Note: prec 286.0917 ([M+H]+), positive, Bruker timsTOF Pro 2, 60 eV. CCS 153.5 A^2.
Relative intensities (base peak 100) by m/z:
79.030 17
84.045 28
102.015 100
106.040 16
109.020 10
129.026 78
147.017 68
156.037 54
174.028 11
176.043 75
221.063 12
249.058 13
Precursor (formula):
C11H11F3N5O+
Propose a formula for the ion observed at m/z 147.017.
C5H2F3N2+
What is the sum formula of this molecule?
C11H10F3N5O
What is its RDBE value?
8
Which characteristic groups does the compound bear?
aniline nitrogen, pyrimidine, trifluoromethyl
Identify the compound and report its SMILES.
Cc1cc(=O)[nH]c(CNc2nccc(C(F)(F)F)n2)n1
